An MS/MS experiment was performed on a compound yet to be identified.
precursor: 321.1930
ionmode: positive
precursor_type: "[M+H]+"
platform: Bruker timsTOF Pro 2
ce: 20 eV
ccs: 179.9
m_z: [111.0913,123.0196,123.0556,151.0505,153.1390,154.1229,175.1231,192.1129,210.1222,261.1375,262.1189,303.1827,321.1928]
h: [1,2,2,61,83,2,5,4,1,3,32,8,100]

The [M+H]+ assignment implies a neutral mass of 321.1930 - 1.0073 = 320.1857 Da.
Searched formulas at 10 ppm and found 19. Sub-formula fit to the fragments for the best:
C16H24N4O3 +2.8 ppm, 95%
C11H25ClN8O +5.4 ppm, 58%
C10H25N8O2P +6.0 ppm, 61%
Fragment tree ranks C16H24N4O3 first (+2.8 ppm, RDBE 7).
So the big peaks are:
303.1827 C16H23N4O2+, loss of water (H2O)
262.1189 C13H16N3O3+, loss of C3H9N
192.1129 C10H14N3O+, loss of C6H11NO2
153.1390 C9H17N2+, loss of C7H8N2O3
151.0505 C7H7N2O2+, loss of C9H18N2O
Fragment-to-structure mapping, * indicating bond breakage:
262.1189 *C(=O)C1CCCN(C(=O)c2cnc(OCC)cn2)C1
192.1129 *c1cnc(C(=O)N2CCCC(*)C2)cn1
151.0505 *C(=O)c1cnc(OCC)cn1
Solution: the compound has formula C16H24N4O3 and SMILES CCCNC(=O)C1CCCN(C(=O)c2cnc(OCC)cn2)C1.
